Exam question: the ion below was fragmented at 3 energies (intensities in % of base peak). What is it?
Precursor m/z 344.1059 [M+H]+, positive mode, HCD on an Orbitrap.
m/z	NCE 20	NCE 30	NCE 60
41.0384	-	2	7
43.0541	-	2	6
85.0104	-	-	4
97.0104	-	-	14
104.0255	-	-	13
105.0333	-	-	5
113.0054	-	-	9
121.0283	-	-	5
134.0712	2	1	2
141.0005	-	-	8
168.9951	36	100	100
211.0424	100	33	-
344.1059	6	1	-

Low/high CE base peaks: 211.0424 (C10H11O3S+) / 168.9951 (C7H5O3S+).
Molecular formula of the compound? C17H17N3O3S. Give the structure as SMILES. CCCS(=O)(=O)c1ccccc1C(=O)Nc1nc2ccccc2[nH]1.
